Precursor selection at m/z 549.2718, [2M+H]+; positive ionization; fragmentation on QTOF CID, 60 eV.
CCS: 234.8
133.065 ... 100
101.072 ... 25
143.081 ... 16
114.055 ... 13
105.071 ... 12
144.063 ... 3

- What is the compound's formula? C15H18N2O3
- Peak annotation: 143.081 C6H11N2O2+, 133.065 C9H9O+, 114.055 C5H8NO2+, 105.071 C8H9+, 101.072 C4H9N2O+
- Putative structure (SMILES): CC(=O)N1CC(C(=O)NC2CCc3c(O)cccc32)C1
